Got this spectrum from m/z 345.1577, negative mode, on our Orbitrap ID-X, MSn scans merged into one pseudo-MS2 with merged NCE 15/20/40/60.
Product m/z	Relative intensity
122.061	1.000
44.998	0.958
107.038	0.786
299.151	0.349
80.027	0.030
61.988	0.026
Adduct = [M+HCOO]-
Precursor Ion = C17H21N4O4-
Formula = C16H20N4O2
Rdbe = 9
Groups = methoxy; urea; benzene ring; pyrazole
Smiles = COc1cccc(NC(=O)NC2CCCc3nn(C)cc32)c1
